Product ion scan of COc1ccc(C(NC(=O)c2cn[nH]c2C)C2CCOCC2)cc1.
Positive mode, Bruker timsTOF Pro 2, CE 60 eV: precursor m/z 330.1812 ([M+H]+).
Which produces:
77.039:8[C6H5+] 78.047:5[C6H6+] 83.061:9[C4H7N2+] 91.055:32[C7H7+] 109.041:18[C5H5N2O+] 115.054:9[C9H7+] 121.066:100[C8H9O+] 127.055:14[C10H7+] 128.063:6[C10H8+] 129.070:5[C10H9+] 131.049:15[C9H7O+] 144.057:24[C8H6N3+] 145.066:5[C10H9O+] 146.072:13[C8H8N3+] 157.066:5[C11H9O+] 158.072:13[C9H8N3+]
